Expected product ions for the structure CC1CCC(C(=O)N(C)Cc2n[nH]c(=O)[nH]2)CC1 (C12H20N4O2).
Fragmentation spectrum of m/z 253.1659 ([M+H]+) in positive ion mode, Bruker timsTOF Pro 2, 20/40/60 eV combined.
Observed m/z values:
86.035; 15 "C2H4N3O+" / 97.101; 31 "C7H13+" / 98.035; 24 "C3H4N3O+" / 129.078; 100 "C4H9N4O+" / 253.166; 4 "C12H21N4O2+"
CCS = 161.5
